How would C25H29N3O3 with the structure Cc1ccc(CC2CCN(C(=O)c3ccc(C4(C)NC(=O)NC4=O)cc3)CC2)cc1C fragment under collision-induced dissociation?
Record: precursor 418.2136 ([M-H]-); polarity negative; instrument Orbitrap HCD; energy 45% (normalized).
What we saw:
# >30%
418.213; 41.998
# 5-30%
306.186; 304.170; 186.092; 119.086; 375.207; 403.190
# <5%
338.174; 173.133; 120.045; 336.159; 320.166; 308.166; 40.019
